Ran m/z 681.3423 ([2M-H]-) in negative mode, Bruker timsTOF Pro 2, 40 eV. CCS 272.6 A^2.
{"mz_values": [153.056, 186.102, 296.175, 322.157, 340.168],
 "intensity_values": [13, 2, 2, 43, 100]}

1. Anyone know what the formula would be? C19H23N3O3
2. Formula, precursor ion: C38H45N6O6-
3. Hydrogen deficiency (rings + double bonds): 10
4. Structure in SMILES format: Cc1cc(C)n(-c2cccc(NC(=O)C3CCC(C(=O)O)CC3)c2)n1
5. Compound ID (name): (1r,4r)-4-{[3-(3,5-dimethyl-1H-pyrazol-1-yl)phenyl]carbamoyl}cyclohexane-1-carboxylic acid
